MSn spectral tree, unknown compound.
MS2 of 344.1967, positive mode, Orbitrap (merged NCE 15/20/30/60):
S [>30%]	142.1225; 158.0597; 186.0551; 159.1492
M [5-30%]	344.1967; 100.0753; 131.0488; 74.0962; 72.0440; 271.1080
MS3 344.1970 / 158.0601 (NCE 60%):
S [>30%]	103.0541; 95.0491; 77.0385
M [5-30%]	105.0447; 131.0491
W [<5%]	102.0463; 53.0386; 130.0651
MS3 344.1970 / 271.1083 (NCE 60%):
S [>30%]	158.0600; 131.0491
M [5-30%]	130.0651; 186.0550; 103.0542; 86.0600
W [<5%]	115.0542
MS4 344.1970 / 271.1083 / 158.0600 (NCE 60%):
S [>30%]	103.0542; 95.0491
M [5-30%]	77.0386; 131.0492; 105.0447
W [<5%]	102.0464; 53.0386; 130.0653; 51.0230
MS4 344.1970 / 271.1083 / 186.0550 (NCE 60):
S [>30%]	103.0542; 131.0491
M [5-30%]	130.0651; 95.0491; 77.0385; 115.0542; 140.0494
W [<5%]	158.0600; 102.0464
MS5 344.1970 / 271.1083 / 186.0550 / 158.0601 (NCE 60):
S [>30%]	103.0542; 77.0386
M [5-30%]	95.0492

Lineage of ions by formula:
C19H26N3O3+, minus C9H18N2O2 gives C10H8NO+
C19H26N3O3+, minus C4H11N gives C15H15N2O3+, minus C5H7NO2 gives C10H8NO+
C19H26N3O3+, minus C4H11N gives C15H15N2O3+, minus C4H7NO gives C11H8NO2+, minus CO gives C10H8NO+
ADDUCT: [M+H]+
FORMULA: C19H25N3O3
SMILES: CCN(CC)C(=O)CCCNC(=O)Cc1cc2ccccc2c(=O)[nH]1
